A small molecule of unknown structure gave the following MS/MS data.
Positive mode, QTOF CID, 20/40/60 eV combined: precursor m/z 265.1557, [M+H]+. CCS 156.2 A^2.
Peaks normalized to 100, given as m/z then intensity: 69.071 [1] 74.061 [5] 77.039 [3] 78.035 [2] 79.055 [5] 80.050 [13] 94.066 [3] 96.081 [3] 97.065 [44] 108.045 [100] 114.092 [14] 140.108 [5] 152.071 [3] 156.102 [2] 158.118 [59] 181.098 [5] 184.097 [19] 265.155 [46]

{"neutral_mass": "264.1474", "precursor_ion": "C14H21N2O3+", "fragments": "184.097 C9H14NO3+; 158.118 C8H16NO2+; 140.108 C8H14NO+; 114.092 C6H12NO+; 108.045 C6H6NO+; 97.065 C6H9O+; 80.050 C5H6N+; 74.061 C3H8NO+", "formula": "C14H20N2O3", "rdbe": "6", "groups": "amide, morpholine", "smiles": "Cc1cc[nH]c1C(=O)N1CCOC2(CCCOC2)C1", "name": "4-(3-methyl-1H-pyrrole-2-carbonyl)-1,8-dioxa-4-azaspiro[5.5]undecane"}
